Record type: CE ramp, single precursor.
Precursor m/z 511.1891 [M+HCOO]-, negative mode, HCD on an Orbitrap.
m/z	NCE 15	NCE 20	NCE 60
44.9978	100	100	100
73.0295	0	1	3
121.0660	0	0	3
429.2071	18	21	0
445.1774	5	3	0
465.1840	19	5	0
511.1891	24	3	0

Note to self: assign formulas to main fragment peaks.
465.1840 C25H31ClFO5-, 429.2071 C25H30FO5-, 44.9978 CHO2-
Molecular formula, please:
C25H32ClFO5
What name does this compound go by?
Clobetasol propionate
Elucidated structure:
OC1CC2(C)C(CC(C)C2(OC(=O)CC)C(=O)CCl)C2CCC3=CC(=O)C=CC3(C)C12F
